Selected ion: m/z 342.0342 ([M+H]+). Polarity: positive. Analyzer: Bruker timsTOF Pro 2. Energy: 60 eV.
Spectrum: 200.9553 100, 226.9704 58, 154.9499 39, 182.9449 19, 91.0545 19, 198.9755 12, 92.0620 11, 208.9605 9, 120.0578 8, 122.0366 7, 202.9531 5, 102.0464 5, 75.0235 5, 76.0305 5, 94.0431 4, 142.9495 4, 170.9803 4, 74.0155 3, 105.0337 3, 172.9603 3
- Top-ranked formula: C14H16BrNO4
- 2D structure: O=C(O)C1CCN(Cc2cc3c(cc2Br)OCCO3)C1
- Name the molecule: 1-[(7-bromo-2,3-dihydro-1,4-benzodioxin-6-yl)methyl]pyrrolidine-3-carboxylic acid
